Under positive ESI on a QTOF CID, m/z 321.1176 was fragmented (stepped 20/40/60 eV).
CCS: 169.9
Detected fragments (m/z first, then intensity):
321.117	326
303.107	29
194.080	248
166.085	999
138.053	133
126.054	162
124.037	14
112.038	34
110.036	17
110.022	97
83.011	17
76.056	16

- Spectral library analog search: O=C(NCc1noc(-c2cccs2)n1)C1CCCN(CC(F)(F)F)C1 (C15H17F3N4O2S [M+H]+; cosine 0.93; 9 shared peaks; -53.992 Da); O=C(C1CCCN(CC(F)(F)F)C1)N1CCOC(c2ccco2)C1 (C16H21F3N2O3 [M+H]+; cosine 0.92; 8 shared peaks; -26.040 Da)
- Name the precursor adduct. [M+H]+
- Provide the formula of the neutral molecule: C12H15F3N4O3
- For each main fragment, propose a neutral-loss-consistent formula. 194.080 C8H11F3NO+, 166.085 C7H11F3N+, 126.054 C4H7F3N+
- What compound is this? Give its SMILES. O=C(O)c1cc(NC(=O)C2CCCN(CC(F)(F)F)C2)n[nH]1
